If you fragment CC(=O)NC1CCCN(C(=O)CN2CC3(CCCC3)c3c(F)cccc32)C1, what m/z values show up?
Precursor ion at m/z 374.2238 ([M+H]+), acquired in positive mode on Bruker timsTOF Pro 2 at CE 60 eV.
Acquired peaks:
109.0451 = 10, 124.0561 = 73, 136.0562 = 58, 138.0717 = 24, 148.0564 = 100, 161.0636 = 10, 162.0719 = 68, 204.1188 = 77
Ion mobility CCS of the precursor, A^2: 189.2
